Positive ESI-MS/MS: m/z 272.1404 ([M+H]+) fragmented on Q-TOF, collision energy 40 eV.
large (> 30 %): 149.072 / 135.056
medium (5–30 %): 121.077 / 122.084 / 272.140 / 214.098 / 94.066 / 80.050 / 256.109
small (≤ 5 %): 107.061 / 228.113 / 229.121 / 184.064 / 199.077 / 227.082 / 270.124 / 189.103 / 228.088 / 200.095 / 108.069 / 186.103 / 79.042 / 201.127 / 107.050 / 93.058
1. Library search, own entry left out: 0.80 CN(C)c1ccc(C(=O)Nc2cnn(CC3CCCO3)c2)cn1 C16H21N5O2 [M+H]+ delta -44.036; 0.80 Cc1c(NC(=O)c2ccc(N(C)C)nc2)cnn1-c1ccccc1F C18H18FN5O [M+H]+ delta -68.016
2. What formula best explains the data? C15H17N3O2
3. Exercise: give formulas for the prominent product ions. 256.109 C14H14N3O2+; 214.098 C12H12N3O+; 149.072 C8H9N2O+; 135.056 C7H7N2O+; 122.084 C7H10N2+; 121.077 C7H9N2+; 94.066 C6H8N+; 80.050 C5H6N+
4. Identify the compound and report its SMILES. O=C(Nc1cccc(OC)c1)c1ccc(N(C)C)nc1
